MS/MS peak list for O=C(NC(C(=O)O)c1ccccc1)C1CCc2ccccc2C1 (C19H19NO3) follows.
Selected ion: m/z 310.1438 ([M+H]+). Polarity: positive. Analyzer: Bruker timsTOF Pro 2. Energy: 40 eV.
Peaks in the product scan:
79.054=4 C6H7+
91.055=20 C7H7+
106.066=12 C7H8N+
107.050=6 C7H7O+
116.062=4 C9H8+
129.071=5 C10H9+
131.086=100 C10H11+
135.045=16 C8H7O2+
Collision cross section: 170.6
